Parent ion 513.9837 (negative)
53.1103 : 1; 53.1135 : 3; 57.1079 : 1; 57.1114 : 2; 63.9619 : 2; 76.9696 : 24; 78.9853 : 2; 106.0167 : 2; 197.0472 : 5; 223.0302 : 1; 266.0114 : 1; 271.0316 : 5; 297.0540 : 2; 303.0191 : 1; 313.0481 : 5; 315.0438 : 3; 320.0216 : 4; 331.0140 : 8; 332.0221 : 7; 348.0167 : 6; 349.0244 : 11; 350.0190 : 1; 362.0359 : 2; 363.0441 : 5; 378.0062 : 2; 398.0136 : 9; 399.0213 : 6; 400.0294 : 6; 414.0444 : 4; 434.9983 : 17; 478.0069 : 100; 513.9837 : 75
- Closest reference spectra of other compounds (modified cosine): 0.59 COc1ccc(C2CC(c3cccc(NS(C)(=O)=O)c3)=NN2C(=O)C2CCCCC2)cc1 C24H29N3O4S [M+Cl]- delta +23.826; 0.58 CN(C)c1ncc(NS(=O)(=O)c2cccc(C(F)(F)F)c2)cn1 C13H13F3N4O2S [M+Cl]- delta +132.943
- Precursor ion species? [M-H]-
- State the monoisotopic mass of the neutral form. 514.9921
- Predicted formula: C20H13Cl2F2N3O5S
- Molecular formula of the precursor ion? C20H12Cl2F2N3O5S-
- Which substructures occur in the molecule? amide, aniline nitrogen, sulfonamide, benzene ring, pyridine, furan, aryl chloride
- Enter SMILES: CS(=O)(=O)Nc1ccc2oc3c(OC(F)F)ccc(C(=O)Nc4c(Cl)cncc4Cl)c3c2c1
- Best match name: Oglemilast
- Instrument: Orbitrap ID-X
- CE: NCE 20/30/60 merged
